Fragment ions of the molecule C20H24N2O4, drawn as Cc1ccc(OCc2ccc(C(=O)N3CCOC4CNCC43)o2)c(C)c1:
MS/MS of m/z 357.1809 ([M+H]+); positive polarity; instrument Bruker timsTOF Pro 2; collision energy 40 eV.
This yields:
{"mass_to_charge": [98.061, 111.056, 126.056, 158.073, 173.096, 201.091, 229.086],
 "i": [6, 5, 13, 6, 11, 5, 100],
 "label": ["C5H8NO+", "C5H7N2O+", "C6H8NO2+", "C11H10O+", "C12H13O+", "C13H13O2+", "C14H13O3+"]}
CCS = 181.2
